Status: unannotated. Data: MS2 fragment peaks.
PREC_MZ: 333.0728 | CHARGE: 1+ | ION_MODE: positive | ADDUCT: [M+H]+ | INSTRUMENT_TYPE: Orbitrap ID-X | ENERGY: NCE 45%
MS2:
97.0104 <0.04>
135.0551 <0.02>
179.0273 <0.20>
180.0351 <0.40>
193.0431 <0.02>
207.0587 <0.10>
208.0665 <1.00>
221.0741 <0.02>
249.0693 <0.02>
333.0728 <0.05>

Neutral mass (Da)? 332.0653. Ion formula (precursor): C16H17N2O2S2+. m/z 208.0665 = C10H12N2OS+. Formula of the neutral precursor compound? C16H16N2O2S2. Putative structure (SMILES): CCOc1ccc2c(c1)nc(SCC(=O)c1cccs1)n2C. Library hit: 2-[(5-ethoxy-1-methyl-1H-benzimidazol-2-yl)sulfanyl]-1-(2-thienyl)ethanone.
